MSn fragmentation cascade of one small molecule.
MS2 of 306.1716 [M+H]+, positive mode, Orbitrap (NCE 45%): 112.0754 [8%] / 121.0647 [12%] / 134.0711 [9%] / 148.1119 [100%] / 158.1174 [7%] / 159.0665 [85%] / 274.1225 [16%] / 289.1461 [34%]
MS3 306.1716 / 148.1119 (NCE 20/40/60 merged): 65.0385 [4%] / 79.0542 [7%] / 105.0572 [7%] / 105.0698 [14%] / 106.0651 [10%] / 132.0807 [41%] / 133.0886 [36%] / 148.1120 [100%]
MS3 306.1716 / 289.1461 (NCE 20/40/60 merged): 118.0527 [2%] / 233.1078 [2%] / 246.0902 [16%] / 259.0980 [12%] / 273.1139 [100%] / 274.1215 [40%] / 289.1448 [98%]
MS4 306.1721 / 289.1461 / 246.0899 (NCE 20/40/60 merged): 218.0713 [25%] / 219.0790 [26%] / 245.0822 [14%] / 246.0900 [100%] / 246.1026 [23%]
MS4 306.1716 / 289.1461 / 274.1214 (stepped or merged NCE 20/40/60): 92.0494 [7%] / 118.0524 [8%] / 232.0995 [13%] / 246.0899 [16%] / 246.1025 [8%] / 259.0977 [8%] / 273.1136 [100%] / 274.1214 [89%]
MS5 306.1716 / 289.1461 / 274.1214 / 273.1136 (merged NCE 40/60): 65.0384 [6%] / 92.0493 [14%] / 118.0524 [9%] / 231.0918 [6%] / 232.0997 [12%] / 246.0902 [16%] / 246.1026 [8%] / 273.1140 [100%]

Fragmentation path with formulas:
C18H20N5+, minus H3N gives C18H17N4+, minus C3H7 gives C15H10N4+
C18H20N5+, minus H3N gives C18H17N4+, minus CH3 gives C17H14N4+, minus H gives C17H13N4+
FORMULA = C18H19N5
SMILES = CC(C)c1ccc(C2N=C(N)Nc3nc4ccccc4n32)cc1
